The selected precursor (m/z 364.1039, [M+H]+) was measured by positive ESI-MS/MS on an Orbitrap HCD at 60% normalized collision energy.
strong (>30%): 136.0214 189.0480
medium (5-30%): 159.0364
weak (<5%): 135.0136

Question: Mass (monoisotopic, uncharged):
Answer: 363.0965
Question: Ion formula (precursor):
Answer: C16H16F2N5OS+
Question: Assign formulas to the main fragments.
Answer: 189.0480 C10H9N2S+; 159.0364 C6H5F2N2O+
Question: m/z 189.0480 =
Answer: C10H9N2S+
Question: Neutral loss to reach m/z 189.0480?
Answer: C6H7F2N3O
Question: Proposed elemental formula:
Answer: C16H15F2N5OS
Question: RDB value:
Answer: 11
Question: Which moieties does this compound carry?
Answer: amide; pyridine; pyrazole; thiazole
Question: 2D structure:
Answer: Cn1ncc(C(=O)NCCc2nc(-c3ccccn3)cs2)c1C(F)F
